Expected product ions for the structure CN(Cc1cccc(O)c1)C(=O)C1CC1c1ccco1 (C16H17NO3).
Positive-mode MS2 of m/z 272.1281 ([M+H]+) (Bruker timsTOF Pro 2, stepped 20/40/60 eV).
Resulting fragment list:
107.0503:999[C7H7O+] 272.1285:285[C16H18NO3+] 77.0400:268[C6H5+] 135.0452:151[C8H7O2+] 79.0556:85[C6H7+] 165.0791:38[C9H11NO2+]
